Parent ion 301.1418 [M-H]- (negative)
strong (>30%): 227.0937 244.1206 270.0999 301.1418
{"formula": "C14H18N6O2", "fragments": "270.0999 C13H12N5O2-, 244.1206 C12H14N5O-, 227.0937 C12H11N4O-", "smiles": "c12[nH]nnc1cccc2C(=O)N1CCC(NC(=O)NC)CC1", "name": "1-[1-(1H-1,2,3-benzotriazole-7-carbonyl)piperidin-4-yl]-3-methylurea", "instrument": "Bruker timsTOF Pro 2", "collision_energy": "20 eV", "ccs": "179.6"}
